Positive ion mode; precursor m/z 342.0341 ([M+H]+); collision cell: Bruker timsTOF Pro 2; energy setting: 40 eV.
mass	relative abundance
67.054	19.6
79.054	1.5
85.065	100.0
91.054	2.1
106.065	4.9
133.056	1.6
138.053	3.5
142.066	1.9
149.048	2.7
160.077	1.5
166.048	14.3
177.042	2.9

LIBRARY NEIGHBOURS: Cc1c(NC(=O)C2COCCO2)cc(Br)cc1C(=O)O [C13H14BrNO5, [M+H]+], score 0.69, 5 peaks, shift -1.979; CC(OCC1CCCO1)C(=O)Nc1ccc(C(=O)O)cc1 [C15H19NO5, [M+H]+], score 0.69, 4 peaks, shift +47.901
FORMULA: C14H16BrNO4
RDBE: 7
NAME: 5-bromo-2-methyl-3-(oxane-2-amido)benzoic acid
SMILES: Cc1c(NC(=O)C2CCCCO2)cc(Br)cc1C(=O)O
